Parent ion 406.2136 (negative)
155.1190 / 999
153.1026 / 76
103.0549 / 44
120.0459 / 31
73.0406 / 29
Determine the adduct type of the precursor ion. [M-H]-. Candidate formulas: C24H29N3O3 (0.0 ppm), C11H28F3N9O4 (-1.9 ppm), C21H39Cl2NS (+7.0 ppm); 65 CHNOPSFCl formulas within 10 ppm. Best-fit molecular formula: C24H29N3O3. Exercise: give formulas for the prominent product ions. 155.1190 C8H15N2O-, 153.1026 C8H13N2O-, 103.0549 C8H7-. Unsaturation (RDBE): 12. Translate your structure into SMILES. O=C(CC(NC(=O)c1ccccc1)c1ccccc1)NCC(=O)NC1CCCCC1. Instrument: Bruker timsTOF Pro 2. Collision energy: 60 eV. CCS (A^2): 203.0.
